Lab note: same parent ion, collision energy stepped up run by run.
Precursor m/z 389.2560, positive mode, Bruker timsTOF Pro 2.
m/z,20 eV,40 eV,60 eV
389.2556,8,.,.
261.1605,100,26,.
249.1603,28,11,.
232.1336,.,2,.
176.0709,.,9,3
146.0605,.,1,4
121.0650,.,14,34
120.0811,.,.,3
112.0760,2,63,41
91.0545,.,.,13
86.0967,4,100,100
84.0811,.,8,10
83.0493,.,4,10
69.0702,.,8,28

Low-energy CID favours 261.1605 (C15H21N2O2+), whereas high-energy CID favours 86.0967 (C5H12N+).
1. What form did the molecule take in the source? [M+H]+
2. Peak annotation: 261.1605 C15H21N2O2+, 249.1603 C14H21N2O2+, 121.0650 C8H9O+, 112.0760 C6H10NO+, 91.0545 C7H7+, 86.0967 C5H12N+, 83.0493 C5H7O+, 69.0702 C5H9+
3. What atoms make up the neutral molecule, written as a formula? C21H32N4O3
4. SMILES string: COc1cc(CNC(=O)N2CCC(C)C2)ccc1CNC(=O)N1CCC(C)C1
